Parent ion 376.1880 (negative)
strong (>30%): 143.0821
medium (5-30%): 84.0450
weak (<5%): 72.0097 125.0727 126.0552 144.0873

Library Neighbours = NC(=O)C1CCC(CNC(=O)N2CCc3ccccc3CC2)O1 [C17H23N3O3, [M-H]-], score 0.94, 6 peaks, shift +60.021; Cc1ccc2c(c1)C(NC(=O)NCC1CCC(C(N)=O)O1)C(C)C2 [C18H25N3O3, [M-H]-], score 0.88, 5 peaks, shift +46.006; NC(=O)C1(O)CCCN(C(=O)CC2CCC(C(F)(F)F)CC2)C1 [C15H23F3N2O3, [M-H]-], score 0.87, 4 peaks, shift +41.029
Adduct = [M+HCOO]-
Formula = C18H25N3O3
Fragments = 143.0821 C6H11N2O2-; 126.0552 C6H8NO2-; 84.0450 C4H6NO-
Groups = amide, urea, benzene ring
Smiles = NC(=O)C1CCC(CNC(=O)NC2CCCC2c2ccccc2)O1
Instrument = Bruker timsTOF Pro 2
Collision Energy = 40 eV
Ccs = 186.2
